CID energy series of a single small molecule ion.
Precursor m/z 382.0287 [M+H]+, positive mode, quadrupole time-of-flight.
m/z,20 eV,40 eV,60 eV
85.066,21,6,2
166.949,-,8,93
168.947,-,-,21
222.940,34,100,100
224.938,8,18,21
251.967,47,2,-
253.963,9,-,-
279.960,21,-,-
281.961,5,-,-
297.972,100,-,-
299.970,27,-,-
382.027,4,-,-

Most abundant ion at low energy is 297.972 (C11H9BrNO4+); at high energy it is 222.940 (C9H4BrO2+).
Question: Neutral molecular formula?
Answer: C16H16BrNO5
Question: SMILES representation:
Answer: O=C(O)CN(C(=O)c1cc2cc(Br)ccc2o1)C1CCOCC1
